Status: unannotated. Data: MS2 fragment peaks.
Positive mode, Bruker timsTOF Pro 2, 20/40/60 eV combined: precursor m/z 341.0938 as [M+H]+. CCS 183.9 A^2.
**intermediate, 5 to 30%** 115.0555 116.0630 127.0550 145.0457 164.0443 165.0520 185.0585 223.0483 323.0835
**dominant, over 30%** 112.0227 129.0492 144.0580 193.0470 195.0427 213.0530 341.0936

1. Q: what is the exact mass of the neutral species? 340.0857
2. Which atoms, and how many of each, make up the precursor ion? C16H16F3N2OS+
3. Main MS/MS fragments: 213.0530 C11H8F3O+; 193.0470 C11H7F2O+; 144.0580 C10H8O+
4. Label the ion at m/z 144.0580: C10H8O+
5. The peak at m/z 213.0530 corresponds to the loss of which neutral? C5H8N2S
6. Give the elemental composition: C16H15F3N2OS
7. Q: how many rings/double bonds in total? 9
8. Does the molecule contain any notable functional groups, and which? amide; benzene ring; thiazole; trifluoromethyl
9. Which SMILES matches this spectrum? O=C(NCCc1cscn1)C1CC1c1cccc(C(F)(F)F)c1
10. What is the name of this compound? N-[2-(1,3-thiazol-4-yl)ethyl]-2-[3-(trifluoromethyl)phenyl]cyclopropane-1-carboxamide
